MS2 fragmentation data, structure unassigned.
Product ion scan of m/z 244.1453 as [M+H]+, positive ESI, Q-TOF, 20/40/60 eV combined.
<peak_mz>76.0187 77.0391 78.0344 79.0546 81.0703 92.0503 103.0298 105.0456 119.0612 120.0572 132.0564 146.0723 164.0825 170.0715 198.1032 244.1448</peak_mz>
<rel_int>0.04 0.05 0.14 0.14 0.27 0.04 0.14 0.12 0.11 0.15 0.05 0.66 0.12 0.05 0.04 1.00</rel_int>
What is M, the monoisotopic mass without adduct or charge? 243.1372. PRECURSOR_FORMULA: C14H18N3O+. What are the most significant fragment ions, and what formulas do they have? 146.0723 C8H8N3+, 120.0572 C6H6N3+, 81.0703 C6H9+. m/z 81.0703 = C6H9+. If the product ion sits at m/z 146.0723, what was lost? C6H10O. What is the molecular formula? C14H17N3O. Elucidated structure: N#Cc1cccnc1N1CCOC2(CCCC2)C1.
